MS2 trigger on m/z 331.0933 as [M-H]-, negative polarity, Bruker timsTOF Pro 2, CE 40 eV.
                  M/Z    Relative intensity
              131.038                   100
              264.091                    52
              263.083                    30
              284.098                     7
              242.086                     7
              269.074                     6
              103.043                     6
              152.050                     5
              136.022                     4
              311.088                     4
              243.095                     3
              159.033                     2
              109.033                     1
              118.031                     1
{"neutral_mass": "332.0995", "precursor_ion": "C17H16FN2O2S-", "fragments": "311.088 C17H15N2O2S-, 284.098 C16H16N2OS-, 269.074 C15H10FN2O2-, 264.091 C16H12N2O2-, 263.083 C16H11N2O2-, 242.086 C14H11FN2O-, 136.022 C7H6NS-, 103.043 C7H5N-", "neutral_losses": "FH (hydrogen fluoride) to 311.088", "formula": "C17H17FN2O2S", "rdbe": "10", "groups": "amide; thioether; benzene ring; aryl fluoride", "smiles": "c1cc(F)c(NC(C)=O)cc1C(=O)Nc1ccc(CSC)cc1"}
